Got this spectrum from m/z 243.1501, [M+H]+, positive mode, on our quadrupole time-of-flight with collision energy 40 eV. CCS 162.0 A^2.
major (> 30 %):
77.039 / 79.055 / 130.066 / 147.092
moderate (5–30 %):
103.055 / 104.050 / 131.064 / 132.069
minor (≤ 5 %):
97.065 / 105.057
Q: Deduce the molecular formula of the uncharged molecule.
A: C15H18N2O
Q: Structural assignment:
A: c1(C#N)cccc(C(C)NC2C=CC(CO)C2)c1
Q: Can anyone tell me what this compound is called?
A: 3-(1-{[(1S,4R)-4-(hydroxymethyl)cyclopent-2-en-1-yl]amino}ethyl)benzonitrile
